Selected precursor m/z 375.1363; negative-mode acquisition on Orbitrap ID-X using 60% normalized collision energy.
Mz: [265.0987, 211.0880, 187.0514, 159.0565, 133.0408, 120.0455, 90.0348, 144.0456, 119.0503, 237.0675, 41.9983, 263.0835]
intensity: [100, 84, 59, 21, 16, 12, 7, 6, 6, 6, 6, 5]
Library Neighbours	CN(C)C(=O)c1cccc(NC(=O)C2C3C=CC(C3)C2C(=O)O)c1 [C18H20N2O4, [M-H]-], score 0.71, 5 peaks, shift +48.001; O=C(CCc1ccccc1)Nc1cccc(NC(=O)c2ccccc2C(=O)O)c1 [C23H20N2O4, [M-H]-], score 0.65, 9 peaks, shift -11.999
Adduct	[M-H]-
Candidate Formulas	C9H26Cl2N10S (-1.0 ppm), C22H20N2O4 (+3.4 ppm), C14H31Cl2N2O3P (-3.6 ppm); 53 CHNOPSFCl formulas within 5 ppm
Formula	C22H20N2O4
Diagnostic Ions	41.9983 = cyanate
Rdbe	14
Smiles	O1C(=O)C2C3CC(CC13)C2C(=O)Nc1cccc(NC(=O)c2ccccc2)c1
